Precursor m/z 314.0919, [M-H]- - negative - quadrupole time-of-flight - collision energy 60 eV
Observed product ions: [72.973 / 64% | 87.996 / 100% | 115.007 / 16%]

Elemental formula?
C13H18ClN3O4
Molecular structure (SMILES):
Cn1ncc(Cl)c1C(=O)N(CCC(=O)O)CC1CCCO1
Identify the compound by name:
3-[1-(4-chloro-1-methyl-1H-pyrazol-5-yl)-N-[(oxolan-2-yl)methyl]formamido]propanoic acid
